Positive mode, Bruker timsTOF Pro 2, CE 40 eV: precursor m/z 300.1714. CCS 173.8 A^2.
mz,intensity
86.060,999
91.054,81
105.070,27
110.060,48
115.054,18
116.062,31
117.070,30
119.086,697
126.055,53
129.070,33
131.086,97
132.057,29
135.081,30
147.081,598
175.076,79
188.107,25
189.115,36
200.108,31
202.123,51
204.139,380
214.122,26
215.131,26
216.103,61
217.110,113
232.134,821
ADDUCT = [M+H]+
DIAGNOSTIC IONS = 91.054 = benzyl/tropylium
FORMULA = C17H21N3O2
GROUPS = amide, benzene ring, pyrazole
SMILES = Cc1cc2c(cc1C)OC(C(=O)N(C)CCn1cccn1)C2
